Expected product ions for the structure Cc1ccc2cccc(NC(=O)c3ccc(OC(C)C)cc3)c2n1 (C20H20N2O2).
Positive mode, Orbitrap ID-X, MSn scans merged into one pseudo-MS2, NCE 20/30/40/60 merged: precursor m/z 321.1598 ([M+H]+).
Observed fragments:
321.1602	5
261.1023	3
163.0754	43
121.0393	15
121.0284	100
115.0542	2
111.0440	19
65.0385	58
